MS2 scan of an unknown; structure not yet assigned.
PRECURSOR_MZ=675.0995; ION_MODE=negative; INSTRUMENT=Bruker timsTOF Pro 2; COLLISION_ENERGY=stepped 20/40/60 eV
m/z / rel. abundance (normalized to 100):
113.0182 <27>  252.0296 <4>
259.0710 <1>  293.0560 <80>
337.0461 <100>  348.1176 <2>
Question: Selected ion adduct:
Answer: [2M-H]-
Question: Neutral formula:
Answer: C15H12F2N2O3S
Question: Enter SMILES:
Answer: C1(C(=O)NCc2nc(C(=O)O)cs2)CC1c1cc(F)ccc1F
